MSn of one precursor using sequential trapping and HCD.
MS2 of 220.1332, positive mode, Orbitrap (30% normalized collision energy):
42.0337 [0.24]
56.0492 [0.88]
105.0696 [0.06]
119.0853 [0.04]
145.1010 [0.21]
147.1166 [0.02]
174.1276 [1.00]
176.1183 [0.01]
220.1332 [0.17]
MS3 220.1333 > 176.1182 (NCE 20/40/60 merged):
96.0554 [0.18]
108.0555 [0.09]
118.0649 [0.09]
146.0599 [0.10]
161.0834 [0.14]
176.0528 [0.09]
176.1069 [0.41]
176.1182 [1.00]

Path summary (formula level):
C13H18NO2+ -(CH2NO)-> C12H16O+
Ionization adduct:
[M+H]+
Determine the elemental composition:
C13H17NO2
Proposed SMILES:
N1CCC(C(=O)O)(c2ccc(C)cc2)CC1
